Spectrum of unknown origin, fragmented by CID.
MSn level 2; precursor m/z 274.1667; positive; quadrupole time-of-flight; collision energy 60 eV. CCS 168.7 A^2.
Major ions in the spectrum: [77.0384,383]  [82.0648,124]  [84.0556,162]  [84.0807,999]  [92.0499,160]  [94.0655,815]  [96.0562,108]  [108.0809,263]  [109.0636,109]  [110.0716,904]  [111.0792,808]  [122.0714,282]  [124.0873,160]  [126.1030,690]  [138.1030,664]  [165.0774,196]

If [M+H]+ is correct, the neutral compound is 274.1667 - 1.0073 = 273.1594 Da.
Filtering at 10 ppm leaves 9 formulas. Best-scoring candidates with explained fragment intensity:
C14H19N5O +1.7 ppm, 100%
C11H20FN5O2 -2.5 ppm, 97%
C12H24N3O2P -4.4 ppm, 100%
C13H24ClN3O -5.0 ppm, 88%
C13H23NO5 +6.6 ppm, 92%
Result: C14H19N5O (+1.7 ppm, RDBE 8). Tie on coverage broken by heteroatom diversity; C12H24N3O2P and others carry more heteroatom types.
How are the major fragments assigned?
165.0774 C7H9N4O+, loss of C7H11N
138.1030 C7H12N3+, loss of C7H8N2O
126.1030 C6H12N3+, loss of C8H8N2O
124.0873 C6H10N3+, loss of C8H10N2O
122.0714 C6H8N3+, loss of C8H12N2O
110.0716 C5H8N3+, loss of C9H12N2O
94.0655 C6H8N+, loss of C8H12N4O
84.0556 C3H6N3+, loss of C11H14N2O
77.0384 C6H5+, loss of C8H15N5O; phenyl
Q: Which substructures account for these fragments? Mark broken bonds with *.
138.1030 *Cc1nnc(C(C)C)n1C
126.1030 *c1nnc(C(C)C)n1C
124.0873 *c1nnc(C(C)C)n1C
122.0714 *c1nnc(C(C)C)n1C
So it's C(=O)(NCc1nnc(C(C)C)n1C)Nc1ccccc1, which fits C14H19N5O.
